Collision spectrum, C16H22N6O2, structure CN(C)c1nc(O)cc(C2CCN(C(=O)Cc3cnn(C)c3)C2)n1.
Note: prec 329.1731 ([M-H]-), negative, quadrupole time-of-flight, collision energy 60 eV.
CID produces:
207.125:26[C10H15N4O-] 205.109:7[C10H13N4O-] 178.099:8[C9H12N3O-] 164.083:100[C8H10N3O-] 162.067:3[C8H8N3O-] 152.083:2[C7H10N3O-] 151.075:5 135.056:3[C7H7N2O-] 121.040:7[C6H5N2O-]
